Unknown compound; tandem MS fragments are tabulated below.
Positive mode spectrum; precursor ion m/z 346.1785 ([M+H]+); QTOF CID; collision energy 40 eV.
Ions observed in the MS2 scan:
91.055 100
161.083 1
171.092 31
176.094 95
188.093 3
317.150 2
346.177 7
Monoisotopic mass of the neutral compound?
345.1702
Which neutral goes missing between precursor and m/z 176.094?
C11H10N2
Hallmark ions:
91.055 = benzyl/tropylium
Based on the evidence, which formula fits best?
C19H19N7
Groups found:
aniline nitrogen, benzene ring, imidazole
Please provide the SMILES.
c1cn(Cc2ccc(CNc3ccc4nnc(C5CC5)n4n3)cc2)cn1
